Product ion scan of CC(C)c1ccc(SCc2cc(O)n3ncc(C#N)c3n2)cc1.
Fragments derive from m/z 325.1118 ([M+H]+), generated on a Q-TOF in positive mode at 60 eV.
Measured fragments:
92.037 571
106.040 493 C5H4N3+
107.048 808
118.040 228 C6H4N3+
119.048 999
145.051 575 C7H5N4+
CCS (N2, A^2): 176.9
